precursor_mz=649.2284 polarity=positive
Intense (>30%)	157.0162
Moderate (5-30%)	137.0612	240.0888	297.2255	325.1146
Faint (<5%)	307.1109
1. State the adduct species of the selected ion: [2M+H]+
2. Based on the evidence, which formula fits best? C13H17ClN6O2
3. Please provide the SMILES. Cc1c(Cl)c(C(=O)N2CCCCC2c2nc(=O)[nH][nH]2)nn1C
4. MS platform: Bruker timsTOF Pro 2
5. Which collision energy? 60 eV
6. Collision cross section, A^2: 245.1
